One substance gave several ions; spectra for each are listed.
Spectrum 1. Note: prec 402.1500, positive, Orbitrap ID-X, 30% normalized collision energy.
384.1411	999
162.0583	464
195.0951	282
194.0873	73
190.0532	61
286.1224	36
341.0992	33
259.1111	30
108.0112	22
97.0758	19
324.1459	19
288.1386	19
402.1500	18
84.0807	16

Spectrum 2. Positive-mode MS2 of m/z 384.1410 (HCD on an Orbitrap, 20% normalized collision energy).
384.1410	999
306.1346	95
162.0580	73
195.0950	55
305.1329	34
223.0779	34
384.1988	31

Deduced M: 401.1427 from 402.1500 as [M+H]+, 401.1443 from 384.1410 as [M+H-H2O]+.
Question: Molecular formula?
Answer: C17H27N3O4S2
Question: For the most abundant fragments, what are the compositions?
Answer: from the [M+H-H2O]+ precursor, 305.1329 C16H21N2O2S+, 195.0950 C10H15N2S+, 162.0580 C6H12NO2S+
Question: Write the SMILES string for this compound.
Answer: CS(=O)(=O)N1CCC(C(=O)N2CCN(CC(O)c3cccs3)CC2)CC1
